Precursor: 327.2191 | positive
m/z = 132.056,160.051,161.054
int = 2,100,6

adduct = [M+H]+
neutral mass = 326.2107
candidate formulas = C18H31ClN2O (-2.0 ppm), C19H26N4O (+3.6 ppm), C16H32F2O2S (+8.3 ppm); 18 CHNOPSFCl formulas within 10 ppm
formula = C19H26N4O
fragments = 160.051 C8H6N3O+
smiles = Cc1ccn2ncc(C(=O)N3CCCC4(CCCCC4)CC3)c2n1
instrument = Bruker timsTOF Pro 2
collision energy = 40 eV
ccs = 180.6
